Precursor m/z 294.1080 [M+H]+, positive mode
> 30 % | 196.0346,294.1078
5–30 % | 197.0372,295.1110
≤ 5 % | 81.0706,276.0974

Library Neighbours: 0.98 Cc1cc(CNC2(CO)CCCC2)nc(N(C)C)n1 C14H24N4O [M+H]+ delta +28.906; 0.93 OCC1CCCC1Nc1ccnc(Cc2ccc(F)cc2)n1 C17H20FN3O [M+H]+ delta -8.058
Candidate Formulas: C8H15F4N3O4 (+2.9 ppm), C14H16FN3OS (+3.1 ppm), C9H11N9O3 (+7.6 ppm), C16H17ClFNO (+8.4 ppm); 36 CHNOPSFCl formulas within 10 ppm
Formula: C14H16FN3OS
Precursor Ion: C14H17FN3OS+
Fragments: 276.0974 C14H15FN3S+; 196.0346 C8H7FN3S+; 81.0706 C6H9+
Neutral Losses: H2O (water) to 276.0974
Groups: alcohol; thiophene; pyrimidine; aryl fluoride
Smiles: c1(NC2CCC(CO)C2)ncc(F)c(-c2ccsc2)n1
Instrument: Bruker timsTOF Pro 2
Collision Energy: 20 eV
Ccs: 166.2
